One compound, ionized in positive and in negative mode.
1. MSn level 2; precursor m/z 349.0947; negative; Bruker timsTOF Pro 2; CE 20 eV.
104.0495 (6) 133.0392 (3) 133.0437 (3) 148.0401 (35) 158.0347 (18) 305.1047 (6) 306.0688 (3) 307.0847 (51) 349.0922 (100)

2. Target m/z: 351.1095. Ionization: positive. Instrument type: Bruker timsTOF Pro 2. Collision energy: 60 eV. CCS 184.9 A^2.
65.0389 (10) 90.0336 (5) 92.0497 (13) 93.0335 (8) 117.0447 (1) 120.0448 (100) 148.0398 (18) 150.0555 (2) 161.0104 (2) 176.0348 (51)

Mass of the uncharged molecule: 350.1020 from 349.0947 as [M-H]-; 350.1022 from 351.1095 as [M+H]+.
FORMULA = C18H14N4O4
FRAGMENTS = from the [M-H]- precursor, 307.0847 C16H11N4O3-, 305.1047 C17H13N4O2-, 158.0347 C8H4N3O-, 148.0401 C8H6NO2-, 104.0495 C7H6N-
SMILES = Cc1nc(-c2cccc(NC(=O)c3cccc4c3oc(=O)n4C)c2)no1
